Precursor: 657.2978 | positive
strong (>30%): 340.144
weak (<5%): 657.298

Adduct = [2M+Na]+
Formula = C17H20FN3O2
Instrument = Bruker timsTOF Pro 2
Collision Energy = 20 eV
Ccs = 261.3
